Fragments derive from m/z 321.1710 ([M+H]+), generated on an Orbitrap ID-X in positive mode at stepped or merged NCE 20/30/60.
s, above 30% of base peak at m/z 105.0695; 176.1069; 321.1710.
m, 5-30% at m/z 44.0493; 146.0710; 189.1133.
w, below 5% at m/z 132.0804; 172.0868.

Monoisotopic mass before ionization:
320.1637
What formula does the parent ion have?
C19H21N4O+
Annotate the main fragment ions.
189.1133 C10H13N4+; 176.1069 C11H14NO+; 105.0695 C8H9+
Label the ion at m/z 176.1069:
C11H14NO+
From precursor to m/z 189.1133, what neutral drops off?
C9H8O
Formula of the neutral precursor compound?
C19H20N4O
Sum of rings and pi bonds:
12
Functional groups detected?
amide; benzene ring; pyridine; pyrazole
Annotated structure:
Cc1cccc(CC(=O)NCCn2ccc(-c3ccccn3)n2)c1
